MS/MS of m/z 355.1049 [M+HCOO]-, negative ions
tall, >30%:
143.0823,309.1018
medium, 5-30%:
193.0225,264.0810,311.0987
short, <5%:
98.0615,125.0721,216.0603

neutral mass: 310.1084
formula: C15H19ClN2O3
fragments: 309.1018 C15H18ClN2O3-; 264.0810 C14H15ClNO2-; 216.0603 C13H11ClN-; 143.0823 C6H11N2O2-; 98.0615 C5H8NO-
neutral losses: CH2O2 (formic acid from the adduct) to 309.1018
groups: amide, alcohol, benzene ring, piperidine, aryl chloride
name: 1-[3-(4-chlorophenyl)propanoyl]-3-hydroxypiperidine-3-carboxamide
smiles: NC(=O)C1(O)CCCN(C(=O)CCc2ccc(Cl)cc2)C1
instrument: Bruker timsTOF Pro 2
collision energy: 20/40/60 eV combined
